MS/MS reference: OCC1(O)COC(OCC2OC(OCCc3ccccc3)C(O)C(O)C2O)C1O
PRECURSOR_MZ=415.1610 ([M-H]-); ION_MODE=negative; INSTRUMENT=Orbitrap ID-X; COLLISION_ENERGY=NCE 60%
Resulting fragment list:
tall (> 30 %): m/z 59.0135 [C2H3O2-]; 71.0135 [C3H3O2-]
medium (5–30 %): m/z 73.0291 [C3H5O2-]; 89.0241 [C3H5O3-]; 99.0085 [C4H3O3-]; 101.0241 [C4H5O3-]
short (≤ 5 %): m/z 85.0293 [C4H5O2-]; 113.0241 [C5H5O3-]
